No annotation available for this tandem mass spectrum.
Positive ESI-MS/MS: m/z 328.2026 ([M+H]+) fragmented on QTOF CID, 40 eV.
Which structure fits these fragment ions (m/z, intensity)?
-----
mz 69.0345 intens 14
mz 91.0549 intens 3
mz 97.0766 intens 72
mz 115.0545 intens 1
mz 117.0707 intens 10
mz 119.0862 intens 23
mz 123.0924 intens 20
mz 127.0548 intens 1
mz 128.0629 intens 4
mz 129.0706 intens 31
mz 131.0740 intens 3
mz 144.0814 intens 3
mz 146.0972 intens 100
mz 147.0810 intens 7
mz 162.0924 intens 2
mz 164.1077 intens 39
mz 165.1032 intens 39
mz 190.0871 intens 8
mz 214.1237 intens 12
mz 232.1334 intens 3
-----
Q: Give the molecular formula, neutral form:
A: C19H25N3O2
Q: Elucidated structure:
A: n1c(C)cc(C)n1C(C)CC(=O)N1CCc2ccccc2C1CO
